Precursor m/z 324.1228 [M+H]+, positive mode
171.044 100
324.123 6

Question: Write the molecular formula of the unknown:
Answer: C19H17NO4
Question: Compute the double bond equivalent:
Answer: 12
Question: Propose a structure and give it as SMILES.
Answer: COc1ccc(NC(=O)C2=Cc3ccccc3OC=C2)c(OC)c1
Question: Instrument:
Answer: Orbitrap ID-X
Question: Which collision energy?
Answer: NCE 20%
